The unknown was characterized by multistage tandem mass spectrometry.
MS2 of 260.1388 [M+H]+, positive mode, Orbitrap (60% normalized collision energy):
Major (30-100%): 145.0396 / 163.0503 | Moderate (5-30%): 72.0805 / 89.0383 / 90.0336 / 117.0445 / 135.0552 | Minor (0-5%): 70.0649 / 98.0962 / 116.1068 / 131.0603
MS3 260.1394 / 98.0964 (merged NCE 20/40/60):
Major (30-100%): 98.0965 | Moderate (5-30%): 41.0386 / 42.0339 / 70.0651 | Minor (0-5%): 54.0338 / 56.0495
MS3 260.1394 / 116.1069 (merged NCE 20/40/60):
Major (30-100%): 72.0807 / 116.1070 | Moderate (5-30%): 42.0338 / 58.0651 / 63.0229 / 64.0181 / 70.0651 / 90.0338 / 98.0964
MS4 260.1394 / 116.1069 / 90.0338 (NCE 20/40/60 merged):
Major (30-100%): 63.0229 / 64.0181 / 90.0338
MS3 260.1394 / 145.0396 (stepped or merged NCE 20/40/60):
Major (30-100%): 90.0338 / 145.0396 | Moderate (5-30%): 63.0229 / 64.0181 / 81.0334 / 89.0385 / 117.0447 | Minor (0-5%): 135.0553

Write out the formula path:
C14H18N3O2+, minus C8H6N2O2 gives C6H12N+
C14H18N3O2+, minus C8H4N2O gives C6H14NO+, minus H10O gives C6H4N+
C14H18N3O2+, minus C6H13NO gives C8H5N2O+
Formula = C14H17N3O2
Smiles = CC1CN(C(=O)c2n[nH]c3ccccc23)CCCO1
